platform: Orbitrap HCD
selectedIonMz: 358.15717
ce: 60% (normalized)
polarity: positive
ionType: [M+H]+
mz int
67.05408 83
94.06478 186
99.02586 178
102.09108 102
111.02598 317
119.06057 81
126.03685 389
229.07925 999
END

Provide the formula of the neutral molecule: C19H23N3O2S
Deduced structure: CC1CN(C(=O)C2CCCc3sc(Nc4ccccc4)nc32)CCO1
